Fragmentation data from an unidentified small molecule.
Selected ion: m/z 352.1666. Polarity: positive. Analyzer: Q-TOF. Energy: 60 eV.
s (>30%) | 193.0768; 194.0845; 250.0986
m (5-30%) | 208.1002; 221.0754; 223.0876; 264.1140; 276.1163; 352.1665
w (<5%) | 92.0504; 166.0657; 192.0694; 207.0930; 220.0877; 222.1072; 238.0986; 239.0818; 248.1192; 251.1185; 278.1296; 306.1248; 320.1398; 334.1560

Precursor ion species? [M+H]+. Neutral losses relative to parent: C4H8O2 (C4H8O2) to 264.1140. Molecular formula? C20H21N3O3. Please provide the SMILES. O=C(c1ccc(-n2cnc3ccccc32)cc1)N1CCCC(O)(CO)C1.
